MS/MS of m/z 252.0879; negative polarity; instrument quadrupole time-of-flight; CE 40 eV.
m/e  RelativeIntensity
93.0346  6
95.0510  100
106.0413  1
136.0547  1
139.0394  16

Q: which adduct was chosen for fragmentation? [M-H]-
Which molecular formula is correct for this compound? C12H15NO5
Which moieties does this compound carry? carboxylic acid; amide; morpholine; furan
Enter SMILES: C1(C(=O)O)COCCN1C(=O)c1cc(C)oc1C
